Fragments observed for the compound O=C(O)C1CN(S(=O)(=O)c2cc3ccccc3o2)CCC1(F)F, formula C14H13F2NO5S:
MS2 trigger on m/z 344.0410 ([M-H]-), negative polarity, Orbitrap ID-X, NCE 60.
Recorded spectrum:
peak 63.9620 / 0.13 <O2S->, peak 64.9698 / 0.26 <HO2S->, peak 77.9651 / 0.05 <NO2S->, peak 82.9604 / 0.04, peak 93.0342 / 0.03, peak 98.0408 / 0.03 <C5H5FN->, peak 117.0342 / 1.00 <C8H5O->, peak 119.0499 / 0.05 <C8H7O->, peak 131.0373 / 0.27, peak 141.0706 / 0.04, peak 167.0498 / 0.04, peak 169.0655 / 0.30, peak 180.9961 / 0.02 <C8H5O3S->, peak 196.0070 / 0.04 <C8H6NO3S->
